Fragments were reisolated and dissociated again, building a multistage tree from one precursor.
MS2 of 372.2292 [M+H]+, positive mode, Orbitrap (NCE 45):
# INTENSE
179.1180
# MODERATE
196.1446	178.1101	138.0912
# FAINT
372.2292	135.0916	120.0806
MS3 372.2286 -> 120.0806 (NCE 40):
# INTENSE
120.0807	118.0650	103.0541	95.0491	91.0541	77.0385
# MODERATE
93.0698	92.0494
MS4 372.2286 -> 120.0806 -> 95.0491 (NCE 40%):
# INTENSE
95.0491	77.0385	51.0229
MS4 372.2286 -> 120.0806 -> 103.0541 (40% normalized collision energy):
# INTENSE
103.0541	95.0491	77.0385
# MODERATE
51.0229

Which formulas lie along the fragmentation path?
C21H30N3O3+ -(C13H20N2O3)-> C8H10N+ -(H3N)-> C8H7+
Formula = C21H29N3O3
Smiles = Cc1nc2c(n1CCO)CCC(NC(=O)Cc1cccc(OC(C)C)c1)C2
